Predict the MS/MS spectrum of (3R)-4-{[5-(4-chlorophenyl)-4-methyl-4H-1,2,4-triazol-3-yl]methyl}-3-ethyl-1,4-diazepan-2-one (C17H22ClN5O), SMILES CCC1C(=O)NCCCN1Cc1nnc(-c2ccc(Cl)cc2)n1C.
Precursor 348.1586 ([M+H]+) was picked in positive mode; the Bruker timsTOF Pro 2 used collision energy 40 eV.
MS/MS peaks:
127.1238 | 100 C7H15N2+
84.0811 | 60 C5H10N+
194.0488 | 31 C9H9ClN3+
206.0484 | 22 C10H9ClN3+
72.0811 | 20 C4H10N+
70.0655 | 17 C4H8N+
249.0903 | 9 C12H14ClN4+
